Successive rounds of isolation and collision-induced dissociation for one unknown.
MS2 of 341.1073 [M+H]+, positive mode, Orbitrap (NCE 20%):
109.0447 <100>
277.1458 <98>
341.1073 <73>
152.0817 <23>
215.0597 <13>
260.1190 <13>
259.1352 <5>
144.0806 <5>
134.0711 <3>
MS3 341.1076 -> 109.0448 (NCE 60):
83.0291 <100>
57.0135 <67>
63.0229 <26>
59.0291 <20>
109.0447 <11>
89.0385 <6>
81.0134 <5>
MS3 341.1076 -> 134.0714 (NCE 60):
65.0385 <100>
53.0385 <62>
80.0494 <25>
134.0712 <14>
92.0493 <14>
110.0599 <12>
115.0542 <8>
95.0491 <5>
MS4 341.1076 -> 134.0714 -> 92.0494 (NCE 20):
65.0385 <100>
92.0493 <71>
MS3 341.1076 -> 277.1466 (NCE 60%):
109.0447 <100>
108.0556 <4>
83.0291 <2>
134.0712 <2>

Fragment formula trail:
C14H18FN4O3S+ -(C7H12N4O3S)-> C7H6F+
C14H18FN4O3S+ -(C7H10FNO3S)-> C7H8N3+ -(CH2N2)-> C6H6N+
- From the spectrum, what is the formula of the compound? C14H17FN4O3S
- Name: 1-(2-fluorophenyl)-N-{[(2R,5S)-5-(1H-1,2,4-triazol-5-yl)oxolan-2-yl]methyl}methanesulfonamide
- Structure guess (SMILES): O=S(=O)(Cc1ccccc1F)NCC1CCC(c2ncn[nH]2)O1
